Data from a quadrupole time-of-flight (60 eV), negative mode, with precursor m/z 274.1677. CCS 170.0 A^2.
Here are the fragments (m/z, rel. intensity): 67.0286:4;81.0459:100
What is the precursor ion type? [M-H]-. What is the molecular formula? C14H21N5O. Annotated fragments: 81.0459 C4H5N2-; 67.0286 C3H3N2-. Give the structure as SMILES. CCn1nc(C)cc1C(=O)NCC(C)Cn1cccn1.
